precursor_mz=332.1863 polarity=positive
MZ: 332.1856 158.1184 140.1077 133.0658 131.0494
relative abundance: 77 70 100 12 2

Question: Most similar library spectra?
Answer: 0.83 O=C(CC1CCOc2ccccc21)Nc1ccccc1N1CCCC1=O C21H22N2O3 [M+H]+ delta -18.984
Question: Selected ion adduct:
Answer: [M+H]+
Question: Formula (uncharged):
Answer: C19H25NO4
Question: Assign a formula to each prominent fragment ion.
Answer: 158.1184 C8H16NO2+; 140.1077 C8H14NO+; 133.0658 C9H9O+
Question: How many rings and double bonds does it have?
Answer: 8
Question: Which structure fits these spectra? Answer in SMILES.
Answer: O=C(O)CCC1CCCCN1C(=O)CC1CCOc2ccccc21
Question: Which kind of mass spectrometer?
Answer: Bruker timsTOF Pro 2
Question: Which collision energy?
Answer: 20 eV
Question: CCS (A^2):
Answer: 174.6
